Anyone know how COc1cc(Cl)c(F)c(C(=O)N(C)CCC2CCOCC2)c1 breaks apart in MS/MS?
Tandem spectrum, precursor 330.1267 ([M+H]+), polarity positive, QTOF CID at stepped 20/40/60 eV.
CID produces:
- <5%: 113.0967, 131.0067, 95.0862, 312.1162
- 5-30%: 330.1268, 230.0382, 159.0018, 218.0384, 95.0298, 143.9778, 96.0371
- >30%: 186.9963
CCS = 197.7
